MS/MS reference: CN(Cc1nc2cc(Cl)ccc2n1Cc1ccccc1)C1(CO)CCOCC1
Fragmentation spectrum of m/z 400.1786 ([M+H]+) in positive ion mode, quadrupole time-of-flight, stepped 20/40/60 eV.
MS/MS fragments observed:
m/e = 91.055 97.066 114.093 158.119 218.085 219.093 220.099 240.046 243.069 253.054 255.070 286.111 400.179
INTENSITY = 39 3 2 21 3 6 4 4 40 24 100 95 73
Ion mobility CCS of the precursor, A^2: 196.0
